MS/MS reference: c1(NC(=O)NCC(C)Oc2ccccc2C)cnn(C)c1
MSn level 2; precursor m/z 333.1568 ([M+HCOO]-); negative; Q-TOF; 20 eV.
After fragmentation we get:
107.0501 (999, C7H7O-), 164.1085 (29, C10H14NO-), 179.0942 (138, C8H11N4O-), 287.1515 (122, C15H19N4O2-)
